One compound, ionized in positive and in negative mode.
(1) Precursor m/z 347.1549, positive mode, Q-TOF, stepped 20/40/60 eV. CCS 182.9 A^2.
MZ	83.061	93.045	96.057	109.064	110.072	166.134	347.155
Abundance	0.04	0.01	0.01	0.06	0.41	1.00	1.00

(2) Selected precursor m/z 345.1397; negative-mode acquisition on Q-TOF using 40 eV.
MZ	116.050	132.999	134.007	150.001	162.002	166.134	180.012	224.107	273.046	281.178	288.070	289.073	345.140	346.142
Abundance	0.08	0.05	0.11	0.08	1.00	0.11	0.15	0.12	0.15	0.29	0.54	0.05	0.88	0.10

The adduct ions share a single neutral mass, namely 346.1476 from 347.1549 as [M+H]+, 346.1470 from 345.1397 as [M-H]-.
{"formula": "C17H22N4O2S", "fragments": "from the [M+H]+ precursor, 166.134 C9H16N3+; 110.072 C5H8N3+; 83.061 C4H7N2+", "smiles": "Cc1ccc(C#N)cc1S(=O)(=O)Nc1cc(CC(C)(C)C)nn1C"}
